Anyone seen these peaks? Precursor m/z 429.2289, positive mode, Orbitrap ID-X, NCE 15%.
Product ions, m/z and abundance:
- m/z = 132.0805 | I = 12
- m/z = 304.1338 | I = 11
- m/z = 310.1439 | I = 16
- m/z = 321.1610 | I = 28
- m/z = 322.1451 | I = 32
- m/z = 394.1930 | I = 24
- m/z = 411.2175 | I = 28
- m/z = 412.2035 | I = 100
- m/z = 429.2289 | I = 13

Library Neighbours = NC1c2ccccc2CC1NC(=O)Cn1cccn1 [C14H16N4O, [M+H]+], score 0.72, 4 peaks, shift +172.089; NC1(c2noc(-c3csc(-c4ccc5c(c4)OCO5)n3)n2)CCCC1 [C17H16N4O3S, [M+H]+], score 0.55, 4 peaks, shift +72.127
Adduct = [M+H]+
Candidate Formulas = C26H28N4O2 (+0.9 ppm), C20H35F3O4S (+1.9 ppm), C17H34ClFN4O5 (+3.4 ppm); 56 CHNOPSFCl formulas within 5 ppm
Formula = C26H28N4O2
Fragments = 412.2035 C26H26N3O2+, 411.2175 C26H27N4O+, 394.1930 C26H24N3O+, 321.1610 C20H21N2O2+, 304.1338 C20H18NO2+, 132.0805 C9H10N+
Neutral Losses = H3N (ammonia) to 412.2035, H2O (water) to 411.2175
Rdbe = 15
Smiles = c1cccc(N)c1NC(=O)c1ccc(CCCC(=O)Nc2ccc(C3CC3N)cc2)cc1
Name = CORIN
